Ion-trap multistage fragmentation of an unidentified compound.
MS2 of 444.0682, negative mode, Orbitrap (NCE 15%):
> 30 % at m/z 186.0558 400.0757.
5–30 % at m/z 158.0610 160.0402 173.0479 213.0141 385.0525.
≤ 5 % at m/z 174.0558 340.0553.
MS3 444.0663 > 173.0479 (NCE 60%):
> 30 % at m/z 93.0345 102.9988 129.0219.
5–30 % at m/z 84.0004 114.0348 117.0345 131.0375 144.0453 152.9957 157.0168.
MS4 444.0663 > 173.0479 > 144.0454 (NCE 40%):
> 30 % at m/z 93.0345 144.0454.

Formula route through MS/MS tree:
C20H12F6NO4- -(C10H5F6O2)-> C10H7NO2- -(CHO)-> C9H6NO-
Selected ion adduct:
[M-H]-
Best-fit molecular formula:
C20H13F6NO4
Identify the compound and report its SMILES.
COc1cc(C=C(C#N)C(=O)O)ccc1OCc1ccc(C(F)(F)F)cc1C(F)(F)F
Common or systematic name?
PROTAC ERRalpha ligand 2
